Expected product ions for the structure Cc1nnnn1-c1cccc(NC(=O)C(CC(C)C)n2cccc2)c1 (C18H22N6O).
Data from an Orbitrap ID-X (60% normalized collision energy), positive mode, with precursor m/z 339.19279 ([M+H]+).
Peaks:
peak_mz 80.04912 ab 100 ion C5H6N+
peak_mz 94.06479 ab 57 ion C6H8N+
peak_mz 146.07097 ab 10
peak_mz 148.08658 ab 9
peak_mz 68.04909 ab 5 ion C4H6N+
peak_mz 174.06601 ab 5
peak_mz 69.06953 ab 4 ion C5H9+
peak_mz 240.11307 ab 4
peak_mz 53.03829 ab 3
peak_mz 136.11162 ab 3 ion C9H14N+
peak_mz 67.05386 ab 3 ion C5H7+
peak_mz 43.05404 ab 3 ion C3H7+
peak_mz 107.05996 ab 3 ion C6H7N2+
peak_mz 160.08659 ab 3
peak_mz 41.03841 ab 3 ion C3H5+
peak_mz 212.11793 ab 3
peak_mz 184.06300 ab 2
peak_mz 96.04397 ab 2
peak_mz 169.07552 ab 2 ion C11H9N2+
peak_mz 183.09131 ab 2 ion C12H11N2+
